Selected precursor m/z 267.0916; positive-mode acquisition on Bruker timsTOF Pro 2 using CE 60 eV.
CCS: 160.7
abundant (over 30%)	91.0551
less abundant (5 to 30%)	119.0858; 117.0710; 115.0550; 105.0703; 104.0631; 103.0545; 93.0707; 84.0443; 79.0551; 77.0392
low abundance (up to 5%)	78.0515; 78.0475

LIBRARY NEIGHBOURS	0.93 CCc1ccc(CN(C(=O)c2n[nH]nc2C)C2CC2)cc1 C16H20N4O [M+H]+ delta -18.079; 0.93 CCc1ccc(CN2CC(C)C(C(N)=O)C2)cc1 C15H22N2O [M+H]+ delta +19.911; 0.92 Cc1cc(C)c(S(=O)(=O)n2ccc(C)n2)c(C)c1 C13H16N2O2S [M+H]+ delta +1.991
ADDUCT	[M+H]+
CANDIDATE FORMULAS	C11H14N4O2S (+2.2 ppm), C10H19ClN2O2S (-4.7 ppm), C8H12F2N4O4 (+6.2 ppm), C10H16ClF5 (-6.6 ppm); 24 CHNOPSFCl formulas within 10 ppm
FORMULA	C11H14N4O2S
FRAGMENTS	105.0703 C8H9+, 103.0545 C8H7+, 77.0392 C6H5+
DIAGNOSTIC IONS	77.0392 = phenyl
NAME	2,4,6-trimethyl-N-(1H-1,2,4-triazol-3-yl)benzene-1-sulfonamide
SMILES	Cc1cc(C)c(S(=O)(=O)Nc2ncn[nH]2)c(C)c1
